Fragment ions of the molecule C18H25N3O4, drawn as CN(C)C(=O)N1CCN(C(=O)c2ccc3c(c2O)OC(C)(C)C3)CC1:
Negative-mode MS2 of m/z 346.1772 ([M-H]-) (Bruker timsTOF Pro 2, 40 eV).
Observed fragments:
big peaks (30-100%): 232.0966. mid-size peaks (5-30%): 145.0681, 163.0746, 258.1174, 346.1752. small peaks (0-5%): 108.0202, 178.0450, 188.0711, 189.0526.
CCS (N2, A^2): 194.1
